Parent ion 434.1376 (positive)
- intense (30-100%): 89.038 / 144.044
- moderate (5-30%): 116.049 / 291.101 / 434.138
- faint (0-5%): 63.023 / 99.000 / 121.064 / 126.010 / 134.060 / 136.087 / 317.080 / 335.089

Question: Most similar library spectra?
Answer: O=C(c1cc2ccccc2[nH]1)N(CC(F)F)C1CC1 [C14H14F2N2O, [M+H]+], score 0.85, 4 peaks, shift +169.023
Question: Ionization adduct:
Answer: [M+H]+
Question: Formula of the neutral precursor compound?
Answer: C23H20ClN5O2
Question: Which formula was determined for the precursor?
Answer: C23H21ClN5O2+
Question: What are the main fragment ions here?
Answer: 291.101 C14H16ClN4O+; 144.044 C9H6NO+; 116.049 C8H6N+
Question: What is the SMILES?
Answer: O=C(c1cc2ccccc2[nH]1)N1CCN(c2ccc(=O)n(-c3ccc(Cl)cc3)n2)CC1
Question: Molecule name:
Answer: 2-(4-CHLOROPHENYL)-6-[4-(1H-INDOLE-2-CARBONYL)PIPERAZIN-1-YL]-2,3-DIHYDROPYRIDAZIN-3-ONE
Question: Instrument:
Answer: Orbitrap ID-X, MSn scans merged into one pseudo-MS2
Question: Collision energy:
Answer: merged NCE 20/30/40/60
